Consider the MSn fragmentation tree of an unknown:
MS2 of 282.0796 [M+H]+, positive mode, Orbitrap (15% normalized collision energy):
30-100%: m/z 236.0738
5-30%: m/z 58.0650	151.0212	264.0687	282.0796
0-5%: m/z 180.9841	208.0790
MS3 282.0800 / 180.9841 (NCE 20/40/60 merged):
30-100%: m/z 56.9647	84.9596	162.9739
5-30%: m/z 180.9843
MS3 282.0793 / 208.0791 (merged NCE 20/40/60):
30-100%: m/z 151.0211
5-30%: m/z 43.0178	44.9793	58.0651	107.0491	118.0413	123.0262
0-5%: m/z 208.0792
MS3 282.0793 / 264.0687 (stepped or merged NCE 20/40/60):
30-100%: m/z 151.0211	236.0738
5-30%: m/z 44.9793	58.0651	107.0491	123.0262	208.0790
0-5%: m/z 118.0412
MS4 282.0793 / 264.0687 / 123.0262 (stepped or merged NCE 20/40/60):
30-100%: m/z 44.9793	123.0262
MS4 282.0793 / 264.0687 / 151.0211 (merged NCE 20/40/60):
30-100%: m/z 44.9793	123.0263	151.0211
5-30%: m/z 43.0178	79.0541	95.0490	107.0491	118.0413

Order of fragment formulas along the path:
C13H16NO4S+, minus C2H2O3 gives C11H14NOS+
C13H16NO4S+, minus H2O gives C13H14NO3S+, minus C6H7NO3 gives C7H7S+
C13H16NO4S+, minus H2O gives C13H14NO3S+, minus C5H7NO2 gives C8H7OS+
formula	C13H15NO4S
smiles	CC(C)(NC(=O)C1CSc2ccccc2O1)C(=O)O
